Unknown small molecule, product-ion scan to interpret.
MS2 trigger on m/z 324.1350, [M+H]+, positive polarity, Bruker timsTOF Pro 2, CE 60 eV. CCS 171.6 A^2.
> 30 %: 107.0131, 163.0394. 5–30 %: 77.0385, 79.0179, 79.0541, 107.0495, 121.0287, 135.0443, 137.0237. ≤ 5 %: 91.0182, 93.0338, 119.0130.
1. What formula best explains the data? C18H17N3O3
2. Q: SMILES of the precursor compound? N#CCCN(Cc1ccccn1)C(=O)c1cccc2c1OCCO2
